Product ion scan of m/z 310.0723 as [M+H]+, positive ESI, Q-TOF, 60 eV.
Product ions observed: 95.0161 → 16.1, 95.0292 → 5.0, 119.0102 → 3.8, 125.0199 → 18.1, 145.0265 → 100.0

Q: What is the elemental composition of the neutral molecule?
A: C12H14F3NO3S
Q: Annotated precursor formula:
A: C12H15F3NO3S+
Q: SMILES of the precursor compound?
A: CN(CCS(C)(=O)=O)C(=O)Cc1cc(F)c(F)cc1F
Q: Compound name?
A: N-(2-methanesulfonylethyl)-N-methyl-2-(2,4,5-trifluorophenyl)acetamide
